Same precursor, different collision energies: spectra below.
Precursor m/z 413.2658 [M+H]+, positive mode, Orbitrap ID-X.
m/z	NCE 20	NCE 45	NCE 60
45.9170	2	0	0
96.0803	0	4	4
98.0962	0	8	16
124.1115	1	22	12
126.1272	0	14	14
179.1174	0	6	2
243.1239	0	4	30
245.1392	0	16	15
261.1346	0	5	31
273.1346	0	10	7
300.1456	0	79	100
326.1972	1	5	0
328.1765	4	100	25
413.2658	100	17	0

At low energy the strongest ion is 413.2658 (C22H33N6O2+), but at high energy 300.1456 (C15H18N5O2+) outgrows it.
1. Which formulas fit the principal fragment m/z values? 328.1765 C17H22N5O2+, 300.1456 C15H18N5O2+, 273.1346 C14H17N4O2+, 245.1392 C13H17N4O+, 243.1239 C13H15N4O+, 126.1272 C8H16N+, 124.1115 C8H14N+, 98.0962 C6H12N+
2. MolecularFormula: C22H32N6O2
3. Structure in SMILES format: Cc1cc(C)c2c(N3CCOCC3)nc(C(=O)NCCCN3CCCCC3)nc2n1
